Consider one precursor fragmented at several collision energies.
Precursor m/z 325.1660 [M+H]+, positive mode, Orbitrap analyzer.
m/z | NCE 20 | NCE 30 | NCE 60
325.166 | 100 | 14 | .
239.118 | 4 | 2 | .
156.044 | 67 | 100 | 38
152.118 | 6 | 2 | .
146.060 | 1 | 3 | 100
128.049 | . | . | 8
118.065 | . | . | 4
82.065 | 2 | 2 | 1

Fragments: 156.044 C10H6NO+
Formula: C18H20N4O2
Smiles: O=C(c1cncc2ccccc12)N1CCC(N2CCNC2=O)CC1
